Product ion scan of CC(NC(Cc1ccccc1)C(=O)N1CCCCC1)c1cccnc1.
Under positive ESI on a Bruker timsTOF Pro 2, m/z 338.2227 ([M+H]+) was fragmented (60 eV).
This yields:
above 30% of base peak	106.0661 [C7H8N+], 120.0817 [C8H10N+]
5-30%	77.0395 [C6H5+], 78.0355 [C5H4N+], 79.0552 [C6H7+], 86.0977 [C5H12N+], 93.0706 [C7H9+], 103.0551 [C8H7+]
below 5%	80.0506 [C5H6N+], 91.0553 [C7H7+], 119.0615 [C7H7N2+]
CCS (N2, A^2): 180.3
